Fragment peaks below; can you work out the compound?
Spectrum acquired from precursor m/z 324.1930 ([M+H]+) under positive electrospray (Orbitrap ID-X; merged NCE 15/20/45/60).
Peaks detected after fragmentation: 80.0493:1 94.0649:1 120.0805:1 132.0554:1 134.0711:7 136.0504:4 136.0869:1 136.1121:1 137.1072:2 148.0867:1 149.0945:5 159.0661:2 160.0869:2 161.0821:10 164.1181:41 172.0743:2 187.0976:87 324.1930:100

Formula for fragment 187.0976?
C10H11N4+
Molecular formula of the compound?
C17H21N7
Unsaturation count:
11
Detected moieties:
aniline nitrogen, piperazine, pyrazole, pyrimidine
Give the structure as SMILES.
CCc1c(C)ncnc1N1CCN(c2nccn3nccc23)CC1
